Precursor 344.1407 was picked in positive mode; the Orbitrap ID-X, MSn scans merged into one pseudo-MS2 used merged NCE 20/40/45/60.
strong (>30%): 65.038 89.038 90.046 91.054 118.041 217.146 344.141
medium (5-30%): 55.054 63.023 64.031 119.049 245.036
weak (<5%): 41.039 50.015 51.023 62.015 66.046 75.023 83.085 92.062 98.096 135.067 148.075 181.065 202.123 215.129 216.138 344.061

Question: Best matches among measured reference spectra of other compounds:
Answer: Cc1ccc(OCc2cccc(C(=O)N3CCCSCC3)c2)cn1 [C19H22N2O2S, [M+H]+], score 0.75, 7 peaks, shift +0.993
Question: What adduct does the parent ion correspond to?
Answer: [M+H]+
Question: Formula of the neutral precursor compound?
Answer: C20H22ClNO2
Question: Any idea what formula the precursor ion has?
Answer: C20H23ClNO2+
Question: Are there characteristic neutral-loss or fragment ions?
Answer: 91.054 = benzyl/tropylium
Question: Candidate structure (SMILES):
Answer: CC1CCCCN1C(=O)c1cccc(COc2ccccc2Cl)c1
